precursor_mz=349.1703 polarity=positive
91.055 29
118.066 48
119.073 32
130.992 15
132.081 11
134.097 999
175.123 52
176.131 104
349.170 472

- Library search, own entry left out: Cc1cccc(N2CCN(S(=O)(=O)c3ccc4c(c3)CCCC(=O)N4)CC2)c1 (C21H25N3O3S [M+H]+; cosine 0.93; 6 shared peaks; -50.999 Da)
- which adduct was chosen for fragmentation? [M+H]+
- Formulas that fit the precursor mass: C12H27F2N2O5P (+1.3 ppm), C17H24N4O2S (+2.9 ppm), C24H25Cl (-4.2 ppm), C21H26ClFO (-7.5 ppm), C17H21FN4O3 (+9.3 ppm); 55 CHNOPSFCl formulas within 10 ppm
- What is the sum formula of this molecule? C17H24N4O2S
- Major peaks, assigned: 176.131 C11H16N2+; 175.123 C11H15N2+; 134.097 C9H12N+
- Which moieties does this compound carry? aniline nitrogen, sulfonamide, benzene ring, piperazine, pyrazole
- Proposed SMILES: Cc1ccccc1N1CCN(S(=O)(=O)c2cnn(C(C)C)c2)CC1
- Which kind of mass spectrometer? Bruker timsTOF Pro 2
- CE: stepped 20/40/60 eV
- Collision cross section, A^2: 183.7
